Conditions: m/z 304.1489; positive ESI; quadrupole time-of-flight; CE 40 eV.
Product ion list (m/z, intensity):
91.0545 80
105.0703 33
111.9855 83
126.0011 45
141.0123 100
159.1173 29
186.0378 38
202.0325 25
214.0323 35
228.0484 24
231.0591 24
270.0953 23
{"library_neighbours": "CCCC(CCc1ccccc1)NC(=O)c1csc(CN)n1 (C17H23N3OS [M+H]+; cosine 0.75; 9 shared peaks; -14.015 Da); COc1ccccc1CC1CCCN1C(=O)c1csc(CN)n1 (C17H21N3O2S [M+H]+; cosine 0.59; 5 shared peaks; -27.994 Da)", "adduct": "[M+H]+", "neutral_mass": "303.1405", "formula": "C16H21N3OS", "precursor_ion": "C16H22N3OS+", "groups": "amide, primary amine, benzene ring, thiazole", "smiles": "CC(C)(CNC(=O)c1csc(CN)n1)Cc1ccccc1", "name": "2-(aminomethyl)-N-(2,2-dimethyl-3-phenylpropyl)-1,3-thiazole-4-carboxamide"}
